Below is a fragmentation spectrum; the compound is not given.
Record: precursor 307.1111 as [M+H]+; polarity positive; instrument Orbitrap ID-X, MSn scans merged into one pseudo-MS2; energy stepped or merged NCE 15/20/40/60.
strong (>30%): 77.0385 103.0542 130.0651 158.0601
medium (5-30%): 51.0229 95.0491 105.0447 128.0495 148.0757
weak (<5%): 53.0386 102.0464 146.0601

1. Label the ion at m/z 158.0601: C10H8NO+
2. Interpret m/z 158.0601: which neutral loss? C5H11NO2S
3. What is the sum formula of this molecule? C15H18N2O3S
4. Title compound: EiM08-36790
5. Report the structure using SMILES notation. CSCCC(NC(=O)c1ccc2ccn(C)c2c1)C(=O)O
